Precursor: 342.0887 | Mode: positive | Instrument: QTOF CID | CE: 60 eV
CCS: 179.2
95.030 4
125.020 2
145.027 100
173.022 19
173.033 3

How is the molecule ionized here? [M+H]+. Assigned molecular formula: C15H14F3N3OS. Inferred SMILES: O=C(c1ccc(C(F)(F)F)cc1)N1CCN(c2nccs2)CC1. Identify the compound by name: 1-(1,3-thiazol-2-yl)-4-[4-(trifluoromethyl)benzoyl]piperazine.
